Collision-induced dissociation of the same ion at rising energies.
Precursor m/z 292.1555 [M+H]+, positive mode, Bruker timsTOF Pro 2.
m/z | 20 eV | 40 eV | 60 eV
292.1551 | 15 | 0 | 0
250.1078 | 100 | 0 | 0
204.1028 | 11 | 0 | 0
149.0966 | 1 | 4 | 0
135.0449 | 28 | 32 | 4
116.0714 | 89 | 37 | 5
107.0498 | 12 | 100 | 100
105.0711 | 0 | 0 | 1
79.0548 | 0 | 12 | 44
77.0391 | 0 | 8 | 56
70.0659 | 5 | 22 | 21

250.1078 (C13H16NO4+) rules the low-energy spectrum, and 107.0498 (C7H7O+) rules the high-energy one.
1. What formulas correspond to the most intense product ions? 250.1078 C13H16NO4+, 204.1028 C12H14NO2+, 135.0449 C8H7O2+, 116.0714 C5H10NO2+, 107.0498 C7H7O+, 79.0548 C6H7+, 77.0391 C6H5+, 70.0659 C4H8N+
2. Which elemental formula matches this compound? C16H21NO4
3. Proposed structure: CC(C)Oc1ccccc1CC(=O)N1CCCC1C(=O)O
